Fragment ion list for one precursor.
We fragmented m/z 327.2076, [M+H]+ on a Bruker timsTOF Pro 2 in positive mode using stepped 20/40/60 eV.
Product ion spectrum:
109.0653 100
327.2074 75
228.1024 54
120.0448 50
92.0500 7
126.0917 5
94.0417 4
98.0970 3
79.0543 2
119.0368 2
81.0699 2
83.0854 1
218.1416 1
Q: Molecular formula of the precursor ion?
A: C20H27N2O2+
Q: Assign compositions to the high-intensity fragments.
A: 228.1024 C14H14NO2+; 126.0917 C7H12NO+; 120.0448 C7H6NO+; 109.0653 C7H9O+; 94.0417 C6H6O+; 92.0500 C6H6N+
Q: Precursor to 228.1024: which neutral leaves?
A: C6H13N
Q: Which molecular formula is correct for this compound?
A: C20H26N2O2
Q: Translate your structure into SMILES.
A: CCc1ccc(CNc2ccc(C(=O)N3CCCCC3C)cc2)o1
